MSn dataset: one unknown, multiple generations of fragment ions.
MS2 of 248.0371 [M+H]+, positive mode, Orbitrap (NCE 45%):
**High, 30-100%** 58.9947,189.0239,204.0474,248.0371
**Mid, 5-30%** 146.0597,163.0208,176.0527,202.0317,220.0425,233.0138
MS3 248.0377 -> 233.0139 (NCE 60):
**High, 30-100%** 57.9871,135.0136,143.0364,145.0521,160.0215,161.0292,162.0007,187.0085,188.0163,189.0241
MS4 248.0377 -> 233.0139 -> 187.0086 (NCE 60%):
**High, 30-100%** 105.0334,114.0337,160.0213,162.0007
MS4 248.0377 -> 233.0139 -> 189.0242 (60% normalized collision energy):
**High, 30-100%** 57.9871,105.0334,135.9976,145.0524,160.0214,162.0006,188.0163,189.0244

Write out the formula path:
C12H10NO3S+ -(CH3)-> C11H7NO3S+ -(CH2O2)-> C10H5NOS+
C12H10NO3S+ -(CH3)-> C11H7NO3S+ -(CO2)-> C10H7NOS+
Formula: C12H9NO3S
Smiles: O=C(O)c1cnc(-c2ccc3c(c2)CCO3)s1
